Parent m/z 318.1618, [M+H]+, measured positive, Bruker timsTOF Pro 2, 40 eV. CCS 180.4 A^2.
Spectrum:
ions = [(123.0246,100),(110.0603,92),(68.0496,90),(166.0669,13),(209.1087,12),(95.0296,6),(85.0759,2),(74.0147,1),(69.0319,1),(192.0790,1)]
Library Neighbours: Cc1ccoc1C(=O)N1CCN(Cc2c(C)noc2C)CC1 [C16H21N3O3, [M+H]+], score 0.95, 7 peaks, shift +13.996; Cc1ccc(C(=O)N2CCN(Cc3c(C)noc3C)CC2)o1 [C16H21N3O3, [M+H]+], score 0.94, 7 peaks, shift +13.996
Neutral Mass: 317.1540
Formula: C17H20FN3O2
Smiles: Cc1noc(C)c1CN1CCN(C(=O)c2cccc(F)c2)CC1
